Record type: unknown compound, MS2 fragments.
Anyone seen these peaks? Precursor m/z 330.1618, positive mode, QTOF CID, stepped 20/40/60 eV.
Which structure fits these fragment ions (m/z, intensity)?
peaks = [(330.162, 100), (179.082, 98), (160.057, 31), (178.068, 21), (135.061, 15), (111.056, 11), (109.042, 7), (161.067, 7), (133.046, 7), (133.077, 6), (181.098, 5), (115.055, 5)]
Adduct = [M+H]+
Formula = C18H20FN3O2
Smiles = C1(c2nccn2C)OCCC1C(=O)N1CCc2cc(F)ccc2C1
Name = 6-fluoro-2-[(2R,3R)-2-(1-methyl-1H-imidazol-2-yl)oxolane-3-carbonyl]-1,2,3,4-tetrahydroisoquinoline
